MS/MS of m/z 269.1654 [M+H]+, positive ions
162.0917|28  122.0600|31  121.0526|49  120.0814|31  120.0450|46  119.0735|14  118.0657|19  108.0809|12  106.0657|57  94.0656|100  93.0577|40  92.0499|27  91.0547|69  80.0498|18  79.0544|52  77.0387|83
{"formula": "C17H20N2O", "smiles": "Cc1ccc(NC(=O)c2cc(C)n(C3CC3)c2C)cc1", "instrument": "Bruker timsTOF Pro 2", "collision_energy": "60 eV", "ccs": "167.2"}
